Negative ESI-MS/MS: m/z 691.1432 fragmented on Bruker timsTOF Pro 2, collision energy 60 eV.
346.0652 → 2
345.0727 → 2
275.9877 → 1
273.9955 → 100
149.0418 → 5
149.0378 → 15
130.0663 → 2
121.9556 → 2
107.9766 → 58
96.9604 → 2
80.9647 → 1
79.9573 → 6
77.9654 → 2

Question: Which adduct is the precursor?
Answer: [2M-H]-
Question: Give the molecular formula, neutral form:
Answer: C14H19ClN2O4S
Question: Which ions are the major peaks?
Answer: 79.9573 O3S-
Question: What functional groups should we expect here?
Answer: carboxylic acid, sulfonamide, benzene ring, pyrrolidine, aryl chloride
Question: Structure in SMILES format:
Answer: O=C(O)C(CNS(=O)(=O)N1CCCC1)Cc1cccc(Cl)c1
